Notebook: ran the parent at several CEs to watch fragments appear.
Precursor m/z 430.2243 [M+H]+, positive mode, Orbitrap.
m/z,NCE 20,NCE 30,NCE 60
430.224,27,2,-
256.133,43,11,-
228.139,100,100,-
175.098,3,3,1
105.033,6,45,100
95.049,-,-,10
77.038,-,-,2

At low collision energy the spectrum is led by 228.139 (C15H18NO+); at high energy, 105.033 (C7H5O+) takes over.
fragments	256.133 C16H18NO2+; 228.139 C15H18NO+; 105.033 C7H5O+
formula	C25H27N5O2
smiles	Cn1cnnc1-c1cccc(NC(=O)C2CC3CCCCC3N2C(=O)c2ccccc2)c1
